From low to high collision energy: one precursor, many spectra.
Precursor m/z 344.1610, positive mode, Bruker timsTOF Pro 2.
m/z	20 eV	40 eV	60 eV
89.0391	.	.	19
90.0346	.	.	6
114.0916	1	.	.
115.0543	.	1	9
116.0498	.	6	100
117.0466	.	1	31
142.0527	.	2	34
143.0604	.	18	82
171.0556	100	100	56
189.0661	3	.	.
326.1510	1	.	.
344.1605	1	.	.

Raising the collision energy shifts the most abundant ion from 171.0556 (C10H7N2O+) to 116.0498 (C8H6N+).
ADDUCT: [M+H]+
FRAGMENTS: 171.0556 C10H7N2O+, 143.0604 C9H7N2+, 142.0527 C9H6N2+, 116.0498 C8H6N+, 89.0391 C7H5+
FORMULA: C18H21N3O4
SMILES: c1cc(C(=O)N(CCC(=O)O)C2CCOCC2)ccc1-n1cccn1
